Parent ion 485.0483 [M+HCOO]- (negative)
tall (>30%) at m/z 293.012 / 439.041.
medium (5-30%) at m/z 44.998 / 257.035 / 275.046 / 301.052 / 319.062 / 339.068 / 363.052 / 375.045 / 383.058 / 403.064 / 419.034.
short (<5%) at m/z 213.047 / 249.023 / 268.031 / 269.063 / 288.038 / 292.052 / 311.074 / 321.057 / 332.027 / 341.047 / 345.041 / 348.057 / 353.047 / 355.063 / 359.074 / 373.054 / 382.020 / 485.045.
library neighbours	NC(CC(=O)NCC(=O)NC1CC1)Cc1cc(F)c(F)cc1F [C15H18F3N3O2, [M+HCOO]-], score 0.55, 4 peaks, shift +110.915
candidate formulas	C18H12ClF3N4O4 (+0.4 ppm), C17H13FN2O11 (-0.5 ppm), C14H16ClF6N2O3P (+2.2 ppm), C17H10ClFN10S (+4.0 ppm), C14H20ClF3O8S (-4.2 ppm); 184 CHNOPSFCl formulas within 5 ppm
formula	C18H12ClF3N4O4
fragments	439.041 C18H11ClF3N4O4-; 419.034 C18H10ClF2N4O4-; 403.064 C18H10F3N4O4-; 44.998 CHO2-
rdbe	13
class	Organoheterocyclic compounds > Quinolines and derivatives > Quinoline carboxylic acids
name	Delafloxacin
smiles	Nc1nc(-n2cc(C(=O)O)c(=O)c3cc(F)c(N4CC(O)C4)c(Cl)c32)c(F)cc1F
instrument	Orbitrap ID-X
collision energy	NCE 15%
